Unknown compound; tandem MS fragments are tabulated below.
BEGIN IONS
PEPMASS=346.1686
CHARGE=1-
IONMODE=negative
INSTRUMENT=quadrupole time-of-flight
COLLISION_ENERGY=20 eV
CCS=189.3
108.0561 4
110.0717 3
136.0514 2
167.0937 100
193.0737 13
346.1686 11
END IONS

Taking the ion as [M-H]-, the neutral mass is 346.1686 + 1.0073 = 347.1759 Da.
Elemental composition C17H22FN5O2 (+0.4 ppm, RDBE 9), picked from 37 formulas within 10 ppm.
Here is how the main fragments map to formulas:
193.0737 C8H9N4O2-, loss of C9H12FN
167.0937 C7H11N4O-, loss of C10H10FNO
108.0561 C5H6N3-, loss of C12H15FN2O2
Best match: 2-[3-({[(1S)-1-(4-fluoro-2-methylphenyl)ethyl]carbamoyl}amino)-5-methyl-1H-pyrazol-1-yl]-N-methylacetamide (C17H22FN5O2), SMILES CNC(=O)Cn1nc(NC(=O)NC(C)c2ccc(F)cc2C)cc1C
